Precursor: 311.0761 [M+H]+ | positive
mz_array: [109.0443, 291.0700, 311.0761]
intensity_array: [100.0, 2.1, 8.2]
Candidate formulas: C16H11FN4S (-0.1 ppm), C7H15Cl2F3N6 (+0.3 ppm), C9H15ClN4O6 (+2.6 ppm), C15H18O3S2 (-2.9 ppm), C18H12ClFN2 (+4.9 ppm); 33 CHNOPSFCl formulas within 5 ppm. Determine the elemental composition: C16H11FN4S. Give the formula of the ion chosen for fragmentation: C16H12FN4S+. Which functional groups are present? thioether, benzene ring, indole, aryl fluoride. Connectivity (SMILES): Fc1ccc(CSc2nnc3c(n2)[nH]c2ccccc23)cc1. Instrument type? Orbitrap ID-X. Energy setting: NCE 30%.
